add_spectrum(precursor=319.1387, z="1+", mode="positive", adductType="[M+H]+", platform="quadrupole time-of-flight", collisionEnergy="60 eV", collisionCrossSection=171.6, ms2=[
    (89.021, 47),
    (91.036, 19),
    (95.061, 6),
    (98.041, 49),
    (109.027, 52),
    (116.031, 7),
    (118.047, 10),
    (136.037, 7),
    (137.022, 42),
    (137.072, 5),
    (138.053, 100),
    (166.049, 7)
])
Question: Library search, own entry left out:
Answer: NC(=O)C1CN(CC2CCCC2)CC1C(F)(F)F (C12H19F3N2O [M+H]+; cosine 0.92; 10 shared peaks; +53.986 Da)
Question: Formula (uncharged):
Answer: C13H17F3N4O2
Question: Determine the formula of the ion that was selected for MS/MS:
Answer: C13H18F3N4O2+
Question: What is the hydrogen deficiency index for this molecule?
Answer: 6
Question: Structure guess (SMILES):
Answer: Cc1nc(C2(NC(=O)C3CNCC3C(F)(F)F)CCC2)no1
